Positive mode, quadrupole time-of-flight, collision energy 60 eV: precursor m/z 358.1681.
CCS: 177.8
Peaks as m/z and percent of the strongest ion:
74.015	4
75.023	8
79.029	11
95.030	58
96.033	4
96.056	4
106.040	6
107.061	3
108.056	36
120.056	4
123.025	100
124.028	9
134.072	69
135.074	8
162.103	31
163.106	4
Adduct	[M+H]+
Formula	C18H20FN5O2
Smiles	O=C(CNC(=O)c1ccc(F)cc1)NC1CCCN(c2ncccn2)C1
